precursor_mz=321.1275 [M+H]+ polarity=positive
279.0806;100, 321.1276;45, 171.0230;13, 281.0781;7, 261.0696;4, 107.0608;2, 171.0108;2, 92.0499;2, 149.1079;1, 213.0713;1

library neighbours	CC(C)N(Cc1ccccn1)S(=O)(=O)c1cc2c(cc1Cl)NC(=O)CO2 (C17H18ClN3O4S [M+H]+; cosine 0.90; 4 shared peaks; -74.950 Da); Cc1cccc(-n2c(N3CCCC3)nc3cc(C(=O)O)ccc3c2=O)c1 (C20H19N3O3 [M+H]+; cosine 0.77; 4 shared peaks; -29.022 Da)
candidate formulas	C16H20N2O3S (+2.4 ppm), C14H22FO5P (+4.2 ppm), C12H24F3O2PS (+4.8 ppm), C11H21ClN6OS (+5.0 ppm), C10H20ClF3N4O2 (-7.7 ppm); 56 CHNOPSFCl formulas within 10 ppm
formula	C16H20N2O3S
smiles	COc1ccccc1S(=O)(=O)N(Cc1ccccn1)C(C)C
name	2-methoxy-N-(propan-2-yl)-N-[(pyridin-2-yl)methyl]benzene-1-sulfonamide
instrument	Bruker timsTOF Pro 2
collision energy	20 eV
ccs	168.3
